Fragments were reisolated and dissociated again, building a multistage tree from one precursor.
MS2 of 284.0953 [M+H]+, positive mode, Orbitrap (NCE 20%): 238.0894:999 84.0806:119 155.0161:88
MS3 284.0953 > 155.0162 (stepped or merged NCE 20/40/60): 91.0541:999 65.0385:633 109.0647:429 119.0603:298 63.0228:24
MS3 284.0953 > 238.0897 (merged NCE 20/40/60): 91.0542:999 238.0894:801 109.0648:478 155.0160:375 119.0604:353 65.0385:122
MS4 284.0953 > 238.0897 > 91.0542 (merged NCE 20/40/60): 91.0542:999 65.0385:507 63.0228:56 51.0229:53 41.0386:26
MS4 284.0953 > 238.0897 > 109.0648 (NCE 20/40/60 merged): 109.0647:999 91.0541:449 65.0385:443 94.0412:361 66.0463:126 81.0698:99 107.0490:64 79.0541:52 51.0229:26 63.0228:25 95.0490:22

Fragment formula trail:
C13H18NO4S+ -(C6H11NO2)-> C7H7O2S+
C13H18NO4S+ -(CH2O2)-> C12H16NO2S+ -(C5H9NO2S)-> C7H7+
formula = C13H17NO4S
name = 1-(Toluene-4-sulfonyl)-piperidine-2-carboxylic acid
smiles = c1(S(=O)(=O)N2CCCCC2C(=O)O)ccc(C)cc1
